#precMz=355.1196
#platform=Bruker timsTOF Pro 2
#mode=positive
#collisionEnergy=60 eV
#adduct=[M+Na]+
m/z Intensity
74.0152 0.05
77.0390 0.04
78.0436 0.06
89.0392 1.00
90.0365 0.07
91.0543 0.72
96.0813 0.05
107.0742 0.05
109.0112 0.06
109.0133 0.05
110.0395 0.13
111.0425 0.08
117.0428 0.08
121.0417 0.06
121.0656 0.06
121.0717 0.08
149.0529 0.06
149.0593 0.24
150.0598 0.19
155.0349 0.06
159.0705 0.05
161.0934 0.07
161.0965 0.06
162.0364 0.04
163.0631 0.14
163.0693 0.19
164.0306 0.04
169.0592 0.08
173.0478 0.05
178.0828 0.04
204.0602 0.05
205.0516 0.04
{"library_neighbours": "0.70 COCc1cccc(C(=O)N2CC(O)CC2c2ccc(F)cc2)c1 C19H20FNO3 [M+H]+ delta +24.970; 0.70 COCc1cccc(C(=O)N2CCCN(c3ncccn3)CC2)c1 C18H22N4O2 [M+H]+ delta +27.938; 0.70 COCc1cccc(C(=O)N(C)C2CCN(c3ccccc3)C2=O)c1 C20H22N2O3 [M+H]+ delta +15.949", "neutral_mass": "332.1307", "formula": "C16H20N4O2S", "precursor_ion": "C16H20N4NaO2S+", "smiles": "C(C)C(=O)NC(C(=O)Nc1nnc(C(C)C)s1)c1ccccc1", "name": "N-[phenyl({[5-(propan-2-yl)-1,3,4-thiadiazol-2-yl]carbamoyl})methyl]propanamide"}
